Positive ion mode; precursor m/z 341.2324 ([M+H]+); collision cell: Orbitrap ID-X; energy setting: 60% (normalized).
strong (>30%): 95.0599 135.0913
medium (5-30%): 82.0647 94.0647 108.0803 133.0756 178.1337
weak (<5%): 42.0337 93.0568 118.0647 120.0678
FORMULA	C20H28N4O
SMILES	n1cc(CC2CCN(CC(=O)Nc3ccccc3C(C)C)C2)cn1C
